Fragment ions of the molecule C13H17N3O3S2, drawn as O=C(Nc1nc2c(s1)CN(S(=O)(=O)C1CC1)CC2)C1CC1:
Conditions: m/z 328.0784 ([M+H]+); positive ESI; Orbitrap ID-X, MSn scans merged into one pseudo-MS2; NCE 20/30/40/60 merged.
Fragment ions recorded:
[69.0332, 183] [85.0106, 87] [100.0215, 93] [127.0323, 1000] [134.0269, 51] [139.0324, 88] [260.0524, 884] [328.0782, 479]
